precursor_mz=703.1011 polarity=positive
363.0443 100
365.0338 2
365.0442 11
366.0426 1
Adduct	[2M+Na]+
Formula	C14H16N2O4S2
Instrument	Bruker timsTOF Pro 2
Collision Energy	20 eV
Ccs	242.1
